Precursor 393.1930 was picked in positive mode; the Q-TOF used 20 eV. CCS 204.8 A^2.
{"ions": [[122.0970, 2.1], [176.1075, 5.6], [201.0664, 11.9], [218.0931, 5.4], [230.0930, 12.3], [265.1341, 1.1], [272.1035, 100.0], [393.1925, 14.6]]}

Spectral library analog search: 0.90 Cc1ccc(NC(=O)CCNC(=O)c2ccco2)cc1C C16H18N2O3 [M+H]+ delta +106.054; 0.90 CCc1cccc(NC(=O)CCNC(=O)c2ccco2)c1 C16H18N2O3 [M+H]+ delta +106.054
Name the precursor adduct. [M+H]+
Neutral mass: 392.1848
Which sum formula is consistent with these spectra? C22H24N4O3
Annotation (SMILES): COc1cn(-c2ccccc2)nc1C(=O)NCCC(=O)N(C)Cc1ccccc1
